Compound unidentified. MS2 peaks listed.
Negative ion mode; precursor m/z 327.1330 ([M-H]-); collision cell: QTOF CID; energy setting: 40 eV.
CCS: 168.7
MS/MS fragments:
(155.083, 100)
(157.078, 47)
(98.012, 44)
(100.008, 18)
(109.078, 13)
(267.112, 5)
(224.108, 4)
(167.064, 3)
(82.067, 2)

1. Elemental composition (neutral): C16H19F3N2O2
2. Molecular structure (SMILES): CCC(C)C1NC(=O)N(CC(c2ccccc2)C(F)(F)F)C1=O
